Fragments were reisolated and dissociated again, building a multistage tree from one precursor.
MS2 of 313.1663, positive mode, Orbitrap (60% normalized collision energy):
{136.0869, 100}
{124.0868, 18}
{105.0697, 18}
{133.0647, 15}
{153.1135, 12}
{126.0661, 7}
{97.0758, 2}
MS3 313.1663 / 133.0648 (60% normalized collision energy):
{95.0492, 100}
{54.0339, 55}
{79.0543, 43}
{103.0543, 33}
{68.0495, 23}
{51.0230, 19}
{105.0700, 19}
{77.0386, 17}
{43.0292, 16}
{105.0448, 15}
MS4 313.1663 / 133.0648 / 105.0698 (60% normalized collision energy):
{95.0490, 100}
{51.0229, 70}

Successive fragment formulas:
C17H21N4O2+, minus C8H12N4O gives C9H9O+, minus CO gives C8H9+
In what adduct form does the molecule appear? [M+H]+. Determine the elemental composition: C17H20N4O2. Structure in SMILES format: O=C(NCCc1nnc2n1CCC2)C1CCOc2ccccc21.
